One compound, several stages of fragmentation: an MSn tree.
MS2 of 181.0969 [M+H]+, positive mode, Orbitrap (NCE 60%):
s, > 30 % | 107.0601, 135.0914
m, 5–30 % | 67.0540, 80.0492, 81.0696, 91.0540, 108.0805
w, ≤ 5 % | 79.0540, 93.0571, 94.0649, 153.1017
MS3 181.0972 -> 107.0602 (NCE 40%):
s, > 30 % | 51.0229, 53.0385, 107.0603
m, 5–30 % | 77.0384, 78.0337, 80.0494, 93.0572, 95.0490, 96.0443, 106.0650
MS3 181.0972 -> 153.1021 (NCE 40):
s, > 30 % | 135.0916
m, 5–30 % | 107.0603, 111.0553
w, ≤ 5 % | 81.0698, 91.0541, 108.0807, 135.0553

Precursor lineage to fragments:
C9H13N2O2+ -(C3H6O2)-> C6H7N2+
C9H13N2O2+ -(CO)-> C8H13N2O+
Question: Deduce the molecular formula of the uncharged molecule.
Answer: C9H12N2O2
Question: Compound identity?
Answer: 2-(4,5,6,7-tetrahydro-1H-indazol-3-yl)acetic acid
Question: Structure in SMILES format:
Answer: O=C(O)Cc1n[nH]c2c1CCCC2
